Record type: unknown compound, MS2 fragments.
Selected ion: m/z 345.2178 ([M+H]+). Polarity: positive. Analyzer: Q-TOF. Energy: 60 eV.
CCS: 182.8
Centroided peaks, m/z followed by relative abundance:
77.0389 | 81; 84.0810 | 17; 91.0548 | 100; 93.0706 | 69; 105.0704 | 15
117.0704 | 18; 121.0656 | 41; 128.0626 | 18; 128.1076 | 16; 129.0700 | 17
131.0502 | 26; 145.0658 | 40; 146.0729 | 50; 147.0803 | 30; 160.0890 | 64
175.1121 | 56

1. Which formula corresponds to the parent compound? C20H28N2O3
2. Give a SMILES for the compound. N(CC1CCCc2cc(OC)ccc21)C(=O)N1C2CCC1CC(O)C2
